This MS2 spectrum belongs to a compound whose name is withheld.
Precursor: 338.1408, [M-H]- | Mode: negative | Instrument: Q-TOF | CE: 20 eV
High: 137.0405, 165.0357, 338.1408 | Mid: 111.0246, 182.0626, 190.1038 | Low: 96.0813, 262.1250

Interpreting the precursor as [M-H]- gives M = 338.1408 + 1.0073, i.e. 339.1481 Da.
At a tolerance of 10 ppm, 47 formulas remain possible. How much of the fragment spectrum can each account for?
C17H22FNO5 -0.4 ppm, 100%
C18H18FN5O -4.3 ppm, 100%
C13H18FN7O3 +7.6 ppm, 100%
Fragment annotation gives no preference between C17H22FNO5 and C18H18FN5O; C17H22FNO5 is the formula (-0.4 ppm, RDBE 7).
Sub-formulas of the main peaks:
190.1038 C12H13FN-, loss of C5H8O5
182.0626 C9H9FNO2-, loss of C8H12O3
165.0357 C9H6FO2-, loss of C8H15NO3
137.0405 C8H6FO-, loss of C9H15NO4
Structural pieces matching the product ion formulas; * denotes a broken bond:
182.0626 *N(*)C(=O)C(C)Oc1cccc(F)c1
165.0357 *C(=O)C(C)Oc1cccc(F)c1
137.0405 *C(C)Oc1cccc(F)c1
Result: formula C17H22FNO5, SMILES COCC1(C(=O)O)CCN(C(=O)C(C)Oc2cccc(F)c2)CC1
